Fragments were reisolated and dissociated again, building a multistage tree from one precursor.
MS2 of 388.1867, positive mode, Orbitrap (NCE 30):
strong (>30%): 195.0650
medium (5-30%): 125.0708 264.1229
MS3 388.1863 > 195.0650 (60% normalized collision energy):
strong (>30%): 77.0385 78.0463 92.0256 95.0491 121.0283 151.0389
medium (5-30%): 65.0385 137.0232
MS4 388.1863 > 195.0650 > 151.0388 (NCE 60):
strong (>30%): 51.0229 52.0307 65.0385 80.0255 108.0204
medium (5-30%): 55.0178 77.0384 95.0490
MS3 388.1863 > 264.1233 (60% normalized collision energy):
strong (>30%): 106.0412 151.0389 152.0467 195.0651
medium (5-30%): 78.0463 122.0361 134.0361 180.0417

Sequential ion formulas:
C20H26N3O5+ -(C10H15N3O)-> C10H11O4+ -(C2H4O)-> C8H7O3+
C20H26N3O5+ -(C6H8N2O)-> C14H18NO4+
- How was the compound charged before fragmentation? [M+H]+
- Assigned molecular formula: C20H25N3O5
- Which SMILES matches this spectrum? C1CN(C(=O)c2ccc(OC)c(OC)c2OC)CC1Oc1cc(C)nc(C)n1
